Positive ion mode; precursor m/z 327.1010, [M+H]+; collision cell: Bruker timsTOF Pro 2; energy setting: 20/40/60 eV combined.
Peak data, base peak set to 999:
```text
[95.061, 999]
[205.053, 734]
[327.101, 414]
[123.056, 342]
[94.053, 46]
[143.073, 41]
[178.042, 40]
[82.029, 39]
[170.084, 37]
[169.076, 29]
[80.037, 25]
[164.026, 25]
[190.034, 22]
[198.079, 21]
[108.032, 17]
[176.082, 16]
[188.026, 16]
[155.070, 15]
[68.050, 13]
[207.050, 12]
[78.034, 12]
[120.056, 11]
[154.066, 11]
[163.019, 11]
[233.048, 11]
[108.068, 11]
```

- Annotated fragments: 205.053 C11H10ClN2+, 178.042 C10H9ClN+, 170.084 C11H10N2+, 143.073 C10H9N+, 123.056 C6H7N2O+, 95.061 C5H7N2+, 94.053 C5H6N2+, 82.029 C4H4NO+
- Assignment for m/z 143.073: C10H9N+
- The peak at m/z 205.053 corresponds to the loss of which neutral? C6H6N2O
- Which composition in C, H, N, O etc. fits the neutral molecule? C17H15ClN4O
- Suggested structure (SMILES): Cc1cc(C(=O)N2CCn3c(cc4cc(Cl)ccc43)C2)cnn1
